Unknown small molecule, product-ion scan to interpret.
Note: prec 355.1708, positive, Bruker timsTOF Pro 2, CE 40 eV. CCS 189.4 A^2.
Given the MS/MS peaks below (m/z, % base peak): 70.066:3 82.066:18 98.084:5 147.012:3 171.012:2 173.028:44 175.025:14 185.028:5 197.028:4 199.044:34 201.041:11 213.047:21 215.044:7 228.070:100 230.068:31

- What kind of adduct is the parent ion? [M+H]+
- Formula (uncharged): C17H24ClFN4O
- Count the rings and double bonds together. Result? 7
- functional_groups: amide, tertiary amine, aniline nitrogen, pyridine, piperidine, piperazine, aryl fluoride
- Structure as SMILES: C1CCN(C(=O)CN2CCN(c3ncc(Cl)cc3F)CC2)C(C)C1
- Annotated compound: 2-[4-(5-chloro-3-fluoropyridin-2-yl)piperazin-1-yl]-1-(2-methylpiperidin-1-yl)ethan-1-one
